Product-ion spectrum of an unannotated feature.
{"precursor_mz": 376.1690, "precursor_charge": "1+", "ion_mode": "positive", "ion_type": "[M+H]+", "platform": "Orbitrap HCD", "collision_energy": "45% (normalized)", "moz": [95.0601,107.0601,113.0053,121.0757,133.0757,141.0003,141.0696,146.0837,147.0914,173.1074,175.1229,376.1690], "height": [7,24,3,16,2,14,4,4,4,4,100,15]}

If [M+H]+ is correct, the neutral compound is 376.1690 - 1.0073 = 375.1617 Da.
We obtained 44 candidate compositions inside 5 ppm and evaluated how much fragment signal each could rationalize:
C19H25N3O3S +0.2 ppm, 100%
C13H26N7O2PS +2.9 ppm, 100%
C12H22FN9O2S +4.3 ppm, 100%
Parsimony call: C19H25N3O3S (+0.2 ppm, RDBE 9) beats C13H26N7O2PS, which covers the fragments equally but needs more heteroatom kinds.
Reading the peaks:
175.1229 C11H15N2+, loss of C8H11NO3S
173.1074 C11H13N2+, loss of C8H13NO3S
147.0914 C9H11N2+, loss of C10H15NO3S
146.0837 C9H10N2+, loss of C10H16NO3S
141.0003 C6H5O2S+, loss of C13H21N3O
121.0757 C7H9N2+, loss of C12H17NO3S
107.0601 C6H7N2+, loss of C13H19NO3S
95.0601 C5H7N2+, loss of C14H19NO3S
Rough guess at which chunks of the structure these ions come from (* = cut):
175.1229 *CC1CCN(c2ccccn2)CC1
173.1074 *CC1CCN(c2ccccn2)CC1
147.0914 *CCN(CC*)c1ccccn1
146.0837 *CCN(CC*)c1ccccn1
Conclusion: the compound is CCOc1ccccc1S(=O)(=O)NCC1CCN(c2ccccn2)CC1, formula C19H25N3O3S.
